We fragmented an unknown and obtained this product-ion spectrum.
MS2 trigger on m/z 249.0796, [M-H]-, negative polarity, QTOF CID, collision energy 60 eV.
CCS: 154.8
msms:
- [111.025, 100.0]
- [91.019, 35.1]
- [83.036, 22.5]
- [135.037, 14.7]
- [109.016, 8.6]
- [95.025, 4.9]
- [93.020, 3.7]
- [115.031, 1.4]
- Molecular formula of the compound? C11H11FN4O2
- Proposed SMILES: CC(Oc1cccc(F)c1)C(=O)Nc1nnc[nH]1
